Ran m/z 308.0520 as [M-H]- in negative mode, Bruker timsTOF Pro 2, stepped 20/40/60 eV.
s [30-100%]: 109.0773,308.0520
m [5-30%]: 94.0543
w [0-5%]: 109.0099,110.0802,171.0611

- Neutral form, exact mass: 309.0589
- Which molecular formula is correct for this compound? C12H16BrN5
- Can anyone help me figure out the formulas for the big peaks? 109.0773 C6H9N2-; 94.0543 C5H6N2-
- Translate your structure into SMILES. N(CCn1ccnc1C(C)C)c1ncc(Br)cn1
- Structure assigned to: 5-bromo-N-{2-[2-(propan-2-yl)-1H-imidazol-1-yl]ethyl}pyrimidin-2-amine
